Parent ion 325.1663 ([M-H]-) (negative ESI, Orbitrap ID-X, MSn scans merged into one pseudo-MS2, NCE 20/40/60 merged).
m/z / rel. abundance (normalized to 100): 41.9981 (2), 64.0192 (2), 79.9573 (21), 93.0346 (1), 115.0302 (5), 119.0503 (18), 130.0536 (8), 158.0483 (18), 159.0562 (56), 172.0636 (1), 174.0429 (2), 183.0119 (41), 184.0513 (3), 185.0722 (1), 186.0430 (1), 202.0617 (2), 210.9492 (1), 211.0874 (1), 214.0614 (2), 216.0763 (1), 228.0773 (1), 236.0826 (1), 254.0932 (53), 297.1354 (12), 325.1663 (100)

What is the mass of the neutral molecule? 326.1743. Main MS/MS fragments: 254.0932 C14H12N3O2-, 159.0562 C9H7N2O-, 158.0483 C9H6N2O-. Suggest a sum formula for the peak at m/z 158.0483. C9H6N2O-. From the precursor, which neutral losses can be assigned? C4H9N (pyrrolidine) to 254.0932. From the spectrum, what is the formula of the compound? C18H22N4O2. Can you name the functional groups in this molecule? amide; tertiary amine; pyridine; pyrrolidine. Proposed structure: Cc1ccc2c(=O)c(C(=O)N3CCC(N4CCCC4)C3)c[nH]c2n1.
